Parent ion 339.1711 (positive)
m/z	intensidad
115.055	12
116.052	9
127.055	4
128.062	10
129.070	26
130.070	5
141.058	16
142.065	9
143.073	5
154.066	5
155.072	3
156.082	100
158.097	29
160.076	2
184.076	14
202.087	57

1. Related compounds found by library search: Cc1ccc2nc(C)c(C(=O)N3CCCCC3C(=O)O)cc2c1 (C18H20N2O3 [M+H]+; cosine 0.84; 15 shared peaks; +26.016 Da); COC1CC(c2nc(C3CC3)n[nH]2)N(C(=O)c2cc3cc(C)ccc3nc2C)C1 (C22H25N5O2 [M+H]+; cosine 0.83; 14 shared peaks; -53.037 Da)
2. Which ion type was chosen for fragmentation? [M+H]+
3. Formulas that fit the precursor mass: C20H22N2O3 (+2.3 ppm), C10H20F2N8O3 (+3.5 ppm), C15H31ClN2S2 (+6.2 ppm), C15H20F2N6O (-8.4 ppm); 45 CHNOPSFCl formulas within 10 ppm
4. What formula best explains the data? C20H22N2O3
5. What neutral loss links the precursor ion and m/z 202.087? C8H11NO
6. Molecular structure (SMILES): Cc1ccc2cc(C(=O)OCC3CC(=O)N(C4CC4)C3)c(C)nc2c1
7. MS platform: Bruker timsTOF Pro 2
8. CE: 60 eV
9. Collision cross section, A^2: 178.4
